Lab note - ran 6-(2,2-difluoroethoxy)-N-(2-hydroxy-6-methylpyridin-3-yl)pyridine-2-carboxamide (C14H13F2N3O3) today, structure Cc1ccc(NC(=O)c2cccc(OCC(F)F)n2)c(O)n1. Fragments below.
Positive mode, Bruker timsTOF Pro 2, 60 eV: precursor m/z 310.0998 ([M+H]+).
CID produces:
- over 30%: 93.0216, 94.0291 [C5H4NO+], 170.0718 [C10H8N3+], 199.0746
- 5 to 30%: 80.0501, 135.0557 [C7H7N2O+], 155.0609, 158.0419 [C7H6F2NO+], 167.0478, 182.0719, 198.0668, 210.0671
CCS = 164.6
